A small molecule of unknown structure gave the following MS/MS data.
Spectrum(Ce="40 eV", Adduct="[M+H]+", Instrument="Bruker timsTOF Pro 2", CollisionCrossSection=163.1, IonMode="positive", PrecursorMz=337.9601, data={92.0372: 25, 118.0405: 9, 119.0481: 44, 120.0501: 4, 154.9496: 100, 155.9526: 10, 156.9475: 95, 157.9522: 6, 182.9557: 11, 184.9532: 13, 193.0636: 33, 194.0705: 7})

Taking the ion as [M+H]+, the neutral mass is 337.9601 - 1.0073 = 336.9528 Da.
Elemental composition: C12H8BrN3O2S, +2.3 ppm, RDBE 10.
Interpreting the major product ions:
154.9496 C6H4Br+, loss of C6H5N3O2S
118.0405 C6H4N3+, loss of C6H5BrO2S
92.0372 C5H4N2+, loss of C7H5BrNO2S
The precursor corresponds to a C12H8BrN3O2S species with structure c1ccc(S(=O)(=O)Nc2cc(C#N)ccn2)c(Br)c1.
